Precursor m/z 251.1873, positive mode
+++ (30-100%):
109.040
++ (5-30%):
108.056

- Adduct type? [M+H]+
- Which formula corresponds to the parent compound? C13H22N4O
- Major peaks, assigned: 109.040 C5H5N2O+; 108.056 C5H6N3+
- Rings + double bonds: 5
- Record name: (2R,6S)-1-ethyl-2,6-dimethyl-4-(1-methyl-1H-pyrazole-3-carbonyl)piperazine
- Please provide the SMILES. CCN1C(C)CN(C(=O)c2ccn(C)n2)CC1C
- Which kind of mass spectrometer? Bruker timsTOF Pro 2
- Energy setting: 60 eV
- CCS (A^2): 159.1
